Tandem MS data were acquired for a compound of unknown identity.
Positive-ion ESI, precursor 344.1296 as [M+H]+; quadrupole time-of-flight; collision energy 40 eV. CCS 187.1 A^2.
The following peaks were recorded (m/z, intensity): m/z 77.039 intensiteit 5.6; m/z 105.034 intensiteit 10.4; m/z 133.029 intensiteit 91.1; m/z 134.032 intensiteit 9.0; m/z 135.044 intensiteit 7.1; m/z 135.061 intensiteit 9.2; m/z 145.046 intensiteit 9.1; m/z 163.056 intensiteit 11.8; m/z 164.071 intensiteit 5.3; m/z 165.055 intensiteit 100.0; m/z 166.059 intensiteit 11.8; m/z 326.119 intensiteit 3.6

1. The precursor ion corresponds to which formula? C19H19FNO4+
2. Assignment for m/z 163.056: C10H8FO+
3. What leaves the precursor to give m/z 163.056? C9H11NO3
4. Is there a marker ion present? 135.044 = methylenedioxybenzyl or methoxybenzoyl; 77.039 = phenyl
5. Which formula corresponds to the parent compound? C19H18FNO4
6. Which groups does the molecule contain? carboxylic acid; amide; methoxy; benzene ring; aryl fluoride
7. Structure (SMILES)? COc1ccc(CNC(=O)C2CC2c2cccc(F)c2)cc1C(=O)O
